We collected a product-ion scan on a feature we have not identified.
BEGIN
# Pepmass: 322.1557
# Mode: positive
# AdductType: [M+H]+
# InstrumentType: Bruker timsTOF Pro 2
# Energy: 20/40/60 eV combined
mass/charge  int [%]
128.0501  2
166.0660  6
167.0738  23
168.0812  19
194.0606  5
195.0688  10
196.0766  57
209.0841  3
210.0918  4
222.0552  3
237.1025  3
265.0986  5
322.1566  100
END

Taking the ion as [M+H]+, the neutral mass is 322.1557 - 1.0073 = 321.1484 Da.
Tolerance 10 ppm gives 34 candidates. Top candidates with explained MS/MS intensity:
C10H21FN7O2P +1.8 ppm, 86%
C19H19N3O2 +2.2 ppm, 95%
C9H17F2N9O2 +3.4 ppm, 89%
C14H20ClN7 +4.8 ppm, 82%
C12H16FN9O +7.0 ppm, 97%
Result: C19H19N3O2 (+2.2 ppm, RDBE 12). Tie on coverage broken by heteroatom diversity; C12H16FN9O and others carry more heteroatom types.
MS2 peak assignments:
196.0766 C13H10NO+, loss of C6H10N2O
195.0688 C13H9NO+, loss of C6H11N2O
168.0812 C12H10N+, loss of C7H10N2O2
167.0738 C12H9N+, loss of C7H11N2O2
166.0660 C12H8N+, loss of C7H12N2O2
Substructures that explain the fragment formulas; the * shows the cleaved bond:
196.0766 *c1cc(-c2ccco2)nc2ccccc12
195.0688 *c1cc(-c2ccco2)nc2ccccc12
Output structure CN1CCN(C(=O)c2cc(-c3ccco3)nc3ccccc23)CC1, formula C19H19N3O2.
